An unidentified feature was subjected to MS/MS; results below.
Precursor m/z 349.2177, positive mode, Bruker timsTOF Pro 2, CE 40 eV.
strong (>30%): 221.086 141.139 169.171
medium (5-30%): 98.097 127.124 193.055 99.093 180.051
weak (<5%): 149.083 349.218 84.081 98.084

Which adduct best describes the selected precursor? [M+H]+
Formula: C17H28N6S
Identify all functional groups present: tertiary amine, thioether, piperazine, pyrimidine
Elucidated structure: Cc1cc2nnc(SCCCN3CCN(C(C)C)CC3)n2c(C)n1
